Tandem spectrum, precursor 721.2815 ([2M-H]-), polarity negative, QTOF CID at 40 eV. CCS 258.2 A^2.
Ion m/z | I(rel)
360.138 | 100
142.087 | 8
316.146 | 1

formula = C18H20FN3O4
smiles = O=C(CCc1nc(-c2ccc(F)cc2)no1)NC1(C(=O)O)CCCCC1
